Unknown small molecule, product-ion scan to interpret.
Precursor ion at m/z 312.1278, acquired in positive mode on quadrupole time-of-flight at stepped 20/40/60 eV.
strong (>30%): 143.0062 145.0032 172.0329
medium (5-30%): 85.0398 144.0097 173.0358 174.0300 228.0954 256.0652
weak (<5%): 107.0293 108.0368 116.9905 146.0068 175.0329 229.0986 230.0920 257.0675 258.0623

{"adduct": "[M+H]+", "formula": "C15H19ClFN3O", "smiles": "Cc1nnc(CN(Cc2cc(F)ccc2Cl)C(C)(C)C)o1"}
